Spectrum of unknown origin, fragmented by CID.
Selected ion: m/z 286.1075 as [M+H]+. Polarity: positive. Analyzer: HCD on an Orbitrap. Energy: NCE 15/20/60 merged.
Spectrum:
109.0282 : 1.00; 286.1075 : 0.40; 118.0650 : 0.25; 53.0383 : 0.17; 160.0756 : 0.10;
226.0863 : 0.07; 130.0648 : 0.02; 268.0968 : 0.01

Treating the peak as [M+H]+ leaves a neutral of 286.1075 - 1.0073 = 285.1002 Da.
There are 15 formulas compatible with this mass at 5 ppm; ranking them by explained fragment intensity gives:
C16H15NO4 +0.4 ppm, 100%
C11H16ClN5O2 +3.4 ppm, 99%
C10H16N5O3P +4.0 ppm, 99%
C13H16FNO5 -3.6 ppm, 95%
C9H15N7O2S -2.0 ppm, 94%
C16H15NO4 was retained as the molecular formula: +0.4 ppm, RDBE 10, best fragment agreement.
My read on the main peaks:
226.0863 C14H12NO2+, loss of acetic acid (C2H4O2)
160.0756 C10H10NO+, loss of C6H6O3
118.0650 C8H8N+, loss of C8H8O4
109.0282 C6H5O2+, loss of C10H11NO2
53.0383 C4H5+, loss of C12H11NO4
Fragment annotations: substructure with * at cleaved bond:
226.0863 *C1CN(C(=O)c2ccc(C)o2)c2ccccc21
118.0650 *C1CN(*)c2ccccc21
109.0282 *C(=O)c1ccc(C)o1
Conclusion: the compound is c1ccc2c(c1)N(C(=O)c1ccc(C)o1)CC2CC(=O)O, formula C16H15NO4.
